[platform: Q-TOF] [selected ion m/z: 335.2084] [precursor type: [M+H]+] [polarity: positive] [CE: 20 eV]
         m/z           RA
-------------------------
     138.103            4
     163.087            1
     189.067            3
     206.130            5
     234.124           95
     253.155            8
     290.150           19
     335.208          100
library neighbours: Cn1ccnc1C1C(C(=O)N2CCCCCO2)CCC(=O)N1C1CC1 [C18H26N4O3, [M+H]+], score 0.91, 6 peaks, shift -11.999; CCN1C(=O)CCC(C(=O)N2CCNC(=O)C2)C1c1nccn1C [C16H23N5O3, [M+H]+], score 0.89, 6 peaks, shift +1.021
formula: C17H26N4O3
rdbe: 7
name: (5S,6S)-1-ethyl-6-(1-methyl-1H-imidazol-2-yl)-5-(1,2-oxazepane-2-carbonyl)piperidin-2-one
smiles: CCN1C(=O)CCC(C(=O)N2CCCCCO2)C1c1nccn1C
